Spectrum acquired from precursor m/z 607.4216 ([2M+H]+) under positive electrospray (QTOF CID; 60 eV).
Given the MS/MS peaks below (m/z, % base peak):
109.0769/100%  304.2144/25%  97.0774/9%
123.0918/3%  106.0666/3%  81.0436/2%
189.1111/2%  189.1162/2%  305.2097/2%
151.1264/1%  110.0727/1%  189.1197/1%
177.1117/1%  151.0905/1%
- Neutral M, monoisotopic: 303.2059
- Give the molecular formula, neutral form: C16H25N5O
- Notes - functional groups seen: secondary amine, imidazole, pyrazole
- Structural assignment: CCn1cncc1CNC1CCOC1c1ccnn1C(C)C
